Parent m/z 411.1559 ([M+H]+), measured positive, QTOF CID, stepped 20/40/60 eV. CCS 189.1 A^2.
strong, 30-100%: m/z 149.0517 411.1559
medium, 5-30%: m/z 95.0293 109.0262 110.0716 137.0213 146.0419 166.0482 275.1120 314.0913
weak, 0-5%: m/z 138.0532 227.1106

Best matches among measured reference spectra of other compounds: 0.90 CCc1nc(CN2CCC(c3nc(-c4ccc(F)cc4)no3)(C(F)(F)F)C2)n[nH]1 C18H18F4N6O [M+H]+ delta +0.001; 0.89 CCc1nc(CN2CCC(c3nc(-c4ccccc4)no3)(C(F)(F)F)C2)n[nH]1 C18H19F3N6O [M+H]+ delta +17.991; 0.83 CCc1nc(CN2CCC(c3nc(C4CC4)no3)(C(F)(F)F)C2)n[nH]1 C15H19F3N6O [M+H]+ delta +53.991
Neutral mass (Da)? 410.1478
Elemental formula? C18H18F4N6O
SMILES: CCc1nc(CN2CCC(c3nc(-c4cccc(F)c4)no3)(C(F)(F)F)C2)n[nH]1
